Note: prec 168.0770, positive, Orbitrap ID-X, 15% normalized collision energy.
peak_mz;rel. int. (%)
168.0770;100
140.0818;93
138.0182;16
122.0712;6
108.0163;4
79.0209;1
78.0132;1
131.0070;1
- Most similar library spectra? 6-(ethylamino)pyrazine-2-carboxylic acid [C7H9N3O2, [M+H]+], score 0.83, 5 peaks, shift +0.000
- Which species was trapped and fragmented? [M+H]+
- Calc. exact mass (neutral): 167.0695
- What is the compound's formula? C7H9N3O2
- formula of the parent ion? C7H10N3O2+
- For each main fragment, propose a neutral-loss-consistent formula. 140.0818 C6H10N3O+; 122.0712 C6H8N3+
- Groups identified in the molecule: carboxylic acid
- Putative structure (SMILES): O=C(O)Cc1nc(C2CC2)n[nH]1
